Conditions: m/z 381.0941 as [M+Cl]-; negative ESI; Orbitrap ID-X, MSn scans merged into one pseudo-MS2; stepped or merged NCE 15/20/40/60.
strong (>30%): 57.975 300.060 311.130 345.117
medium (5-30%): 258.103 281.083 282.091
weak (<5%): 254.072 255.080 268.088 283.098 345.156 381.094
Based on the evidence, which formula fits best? C20H18N4S. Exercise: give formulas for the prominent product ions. 345.117 C20H17N4S-, 300.060 C18H10N3S-, 258.103 C17H12N3-, 57.975 CNS-. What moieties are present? aniline nitrogen, benzene ring, pyridine, indole. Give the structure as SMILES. CCNC(=S)Nc1ccc(-c2nccc3c2[nH]c2ccccc23)cc1.
